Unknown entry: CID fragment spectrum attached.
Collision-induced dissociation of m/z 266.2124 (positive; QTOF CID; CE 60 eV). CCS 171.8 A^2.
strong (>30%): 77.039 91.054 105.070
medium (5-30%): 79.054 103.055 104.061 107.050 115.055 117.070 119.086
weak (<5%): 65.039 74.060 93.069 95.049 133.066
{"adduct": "[M+H]+", "formula": "C16H27NO2", "smiles": "CC(C)c1ccc(OCC(O)CNC(C)(C)C)cc1", "name": "1-(tert-butylamino)-3-[4-(propan-2-yl)phenoxy]propan-2-ol"}
